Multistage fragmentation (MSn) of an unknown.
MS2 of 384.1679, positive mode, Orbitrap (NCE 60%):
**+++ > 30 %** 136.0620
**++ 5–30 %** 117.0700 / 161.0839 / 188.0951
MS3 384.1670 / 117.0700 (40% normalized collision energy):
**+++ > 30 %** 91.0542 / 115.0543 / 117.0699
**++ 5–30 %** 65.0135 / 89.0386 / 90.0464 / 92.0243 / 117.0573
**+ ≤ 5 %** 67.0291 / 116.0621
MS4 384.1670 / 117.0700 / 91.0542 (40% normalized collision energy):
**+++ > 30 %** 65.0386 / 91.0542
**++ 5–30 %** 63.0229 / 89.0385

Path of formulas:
C19H22N5O4+, minus C10H13N5O4 gives C9H9+, minus C2H2 gives C7H7+
Adduct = [M+H]+
Formula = C19H21N5O4
Smiles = OCC1OC(n2cnc3c(NC4CCc5ccccc54)ncnc32)C(O)C1O
